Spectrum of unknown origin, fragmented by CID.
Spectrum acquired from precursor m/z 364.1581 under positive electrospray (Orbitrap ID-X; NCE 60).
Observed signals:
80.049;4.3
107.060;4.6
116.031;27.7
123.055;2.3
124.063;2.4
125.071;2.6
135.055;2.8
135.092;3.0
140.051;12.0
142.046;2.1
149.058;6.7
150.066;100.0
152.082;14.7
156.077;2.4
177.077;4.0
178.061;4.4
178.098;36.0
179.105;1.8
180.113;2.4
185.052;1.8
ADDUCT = [M+H]+
NEUTRAL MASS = 363.1507
PRECURSOR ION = C17H20F2N5O2+
FRAGMENTS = 178.098 C9H12N3O+; 152.082 C7H10N3O+; 150.066 C7H8N3O+; 149.058 C7H7N3O+; 116.031 C5H4F2N+
FORMULA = C17H19F2N5O2
RDBE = 10
GROUPS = urea; pyridine; aryl fluoride
SMILES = C(C)(NC(=O)N1CCc2nn(CC)c(=O)cc2C1)c1c(F)cncc1F
